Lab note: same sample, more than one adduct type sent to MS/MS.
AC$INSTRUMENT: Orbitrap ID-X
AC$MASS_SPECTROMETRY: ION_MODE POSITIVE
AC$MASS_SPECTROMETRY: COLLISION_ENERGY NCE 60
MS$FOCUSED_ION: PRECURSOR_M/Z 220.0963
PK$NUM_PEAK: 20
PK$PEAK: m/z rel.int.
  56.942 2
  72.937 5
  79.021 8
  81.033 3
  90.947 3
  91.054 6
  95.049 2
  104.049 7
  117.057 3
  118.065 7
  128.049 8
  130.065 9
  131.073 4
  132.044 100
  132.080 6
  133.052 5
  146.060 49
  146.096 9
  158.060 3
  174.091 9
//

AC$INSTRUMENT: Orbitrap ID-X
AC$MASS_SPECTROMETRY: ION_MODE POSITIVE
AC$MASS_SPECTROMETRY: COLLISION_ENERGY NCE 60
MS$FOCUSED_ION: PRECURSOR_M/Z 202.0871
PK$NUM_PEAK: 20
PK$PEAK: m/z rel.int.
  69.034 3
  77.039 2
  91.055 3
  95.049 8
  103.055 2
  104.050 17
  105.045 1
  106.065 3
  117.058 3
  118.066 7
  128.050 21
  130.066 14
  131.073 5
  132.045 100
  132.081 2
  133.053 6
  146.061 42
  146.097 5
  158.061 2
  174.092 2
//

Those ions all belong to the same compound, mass 219.0890 from 220.0963 as [M+H]+; 219.0904 from 202.0871 as [M+H-H2O]+.
Q: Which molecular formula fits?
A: C12H13NO3
Q: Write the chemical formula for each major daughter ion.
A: from the [M+H]+ precursor, 174.091 C11H12NO+; 146.096 C10H12N+; 146.060 C9H8NO+; 132.044 C8H6NO+; 130.065 C9H8N+
Q: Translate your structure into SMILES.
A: O=C(O)CCC1Cc2ccccc2NC1=O
